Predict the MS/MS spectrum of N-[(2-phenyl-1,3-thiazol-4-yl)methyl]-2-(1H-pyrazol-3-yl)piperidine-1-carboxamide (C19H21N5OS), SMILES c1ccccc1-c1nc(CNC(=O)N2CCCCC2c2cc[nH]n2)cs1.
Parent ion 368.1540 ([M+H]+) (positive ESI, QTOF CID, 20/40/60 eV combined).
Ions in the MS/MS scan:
M/Z	Relative	label
70.9961	0.022
81.0457	0.107	C4H5N2+
104.0500	0.022	C7H6N+
107.0610	0.063	C6H7N2+
133.0766	0.033	C8H9N2+
135.0923	0.539	C8H11N2+
152.1192	1.000	C8H14N3+
161.0715	0.023	C9H9N2O+
174.0379	0.212	C10H8NS+
178.0984	0.078	C9H12N3O+
217.0438	0.087	C11H9N2OS+
Ion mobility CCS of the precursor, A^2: 187.2
